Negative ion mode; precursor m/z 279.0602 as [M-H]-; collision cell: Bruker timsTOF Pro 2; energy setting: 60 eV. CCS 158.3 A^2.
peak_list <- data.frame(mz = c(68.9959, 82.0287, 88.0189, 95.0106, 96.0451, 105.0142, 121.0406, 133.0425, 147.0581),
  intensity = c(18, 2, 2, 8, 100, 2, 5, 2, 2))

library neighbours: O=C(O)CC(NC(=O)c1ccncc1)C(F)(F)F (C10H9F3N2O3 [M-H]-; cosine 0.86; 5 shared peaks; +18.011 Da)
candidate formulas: C10H11F3N2O4 (+1.4 ppm), C8H9ClN10 (-9.1 ppm), C10H12ClF3N4 (-9.9 ppm); 45 CHNOPSFCl formulas within 10 ppm
formula: C10H11F3N2O4
smiles: C(C(=O)O)C(NC(=O)c1oc(C)nc1C)C(F)(F)F
